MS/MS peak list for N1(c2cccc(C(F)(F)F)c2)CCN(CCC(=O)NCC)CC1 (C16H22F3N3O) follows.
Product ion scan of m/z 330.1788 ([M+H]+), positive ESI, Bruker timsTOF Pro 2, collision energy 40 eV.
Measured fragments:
70.0654	30
172.0377	23
200.0689	100
215.0794	3
228.0875	27
243.1113	89
